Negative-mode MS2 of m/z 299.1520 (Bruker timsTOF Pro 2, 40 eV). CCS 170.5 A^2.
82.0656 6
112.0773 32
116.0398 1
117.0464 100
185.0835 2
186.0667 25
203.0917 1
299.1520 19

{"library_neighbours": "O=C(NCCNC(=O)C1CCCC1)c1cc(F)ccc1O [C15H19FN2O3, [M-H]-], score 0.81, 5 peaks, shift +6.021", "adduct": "[M-H]-", "formula": "C16H20N4O2", "fragments": "186.0667 C10H8N3O-, 117.0464 C7H5N2-, 112.0773 C6H10NO-, 82.0656 C5H8N-", "groups": "amide; lactam; benzene ring; pyrazole", "smiles": "c12[nH]ncc1cccc2C(=O)NCCN1CCCCCC1=O"}
